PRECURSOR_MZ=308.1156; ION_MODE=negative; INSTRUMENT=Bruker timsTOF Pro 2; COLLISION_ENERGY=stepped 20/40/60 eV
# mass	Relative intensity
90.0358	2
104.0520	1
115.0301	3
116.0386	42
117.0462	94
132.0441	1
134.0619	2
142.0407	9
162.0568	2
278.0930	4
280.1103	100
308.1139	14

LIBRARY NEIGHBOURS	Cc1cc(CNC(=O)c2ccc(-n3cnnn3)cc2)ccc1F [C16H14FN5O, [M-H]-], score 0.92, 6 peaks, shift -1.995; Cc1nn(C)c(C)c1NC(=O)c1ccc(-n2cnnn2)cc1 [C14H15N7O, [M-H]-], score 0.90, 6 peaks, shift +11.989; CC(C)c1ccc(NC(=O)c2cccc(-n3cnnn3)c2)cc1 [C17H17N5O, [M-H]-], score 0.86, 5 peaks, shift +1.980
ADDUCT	[M-H]-
NEUTRAL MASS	309.1226
CANDIDATE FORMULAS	C16H15N5O2 (+1.0 ppm), C13H16FN5O3 (-2.7 ppm), C8H19F4N5OS (-5.7 ppm); 31 CHNOPSFCl formulas within 10 ppm
FORMULA	C16H15N5O2
SMILES	O=C(NCc1cccc(CO)c1)c1cccc(-n2cnnn2)c1
